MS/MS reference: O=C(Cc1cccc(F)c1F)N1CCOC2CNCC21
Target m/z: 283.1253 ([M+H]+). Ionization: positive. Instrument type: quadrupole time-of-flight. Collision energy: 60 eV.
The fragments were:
68.0498: 5%
77.0391: 2%
94.0654: 3%
101.0198: 14%
107.0294: 9%
127.0357: 100%
CCS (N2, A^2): 161.8
